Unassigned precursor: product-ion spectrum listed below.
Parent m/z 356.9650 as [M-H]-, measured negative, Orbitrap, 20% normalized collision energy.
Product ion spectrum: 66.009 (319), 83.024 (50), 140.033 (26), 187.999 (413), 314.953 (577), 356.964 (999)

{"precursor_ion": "C11H10BrN4O3S-", "neutral_losses": "C2H2O (ketene) to 314.953", "formula": "C11H11BrN4O3S", "groups": "amide; benzene ring; aryl bromide", "smiles": "O=S(=O)(Cc1ccc(Br)cc1)c1nc(NC(C)=O)n[nH]1"}
